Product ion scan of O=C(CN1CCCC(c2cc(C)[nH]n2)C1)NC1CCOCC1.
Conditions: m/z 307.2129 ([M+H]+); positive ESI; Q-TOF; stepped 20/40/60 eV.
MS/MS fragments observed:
peak 82.065 / 7 C5H8N+; peak 94.065 / 3 C6H8N+; peak 95.060 / 14 C5H7N2+; peak 97.076 / 4 C5H9N2+; peak 109.077 / 9 C6H9N2+; peak 121.076 / 3 C7H9N2+; peak 133.076 / 3 C8H9N2+; peak 135.092 / 22 C8H11N2+; peak 147.092 / 3 C9H11N2+; peak 149.108 / 7 C9H13N2+; peak 150.103 / 3 C8H12N3+; peak 163.111 / 4; peak 178.135 / 97 C10H16N3+; peak 307.213 / 100 C16H27N4O2+
Ion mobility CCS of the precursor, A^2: 181.4
